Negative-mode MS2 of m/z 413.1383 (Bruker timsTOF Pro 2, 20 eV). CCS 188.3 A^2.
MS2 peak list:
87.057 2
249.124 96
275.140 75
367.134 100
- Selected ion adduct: [M+HCOO]-
- Which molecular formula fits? C17H24N2O5S
- Report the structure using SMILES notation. COc1ccc(C)cc1CC(=O)NC(C)C(=O)N1CCS(=O)(=O)CC1
- Name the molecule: N-[1-(1,1-dioxo-1lambda6-thiomorpholin-4-yl)-1-oxopropan-2-yl]-2-(2-methoxy-5-methylphenyl)acetamide
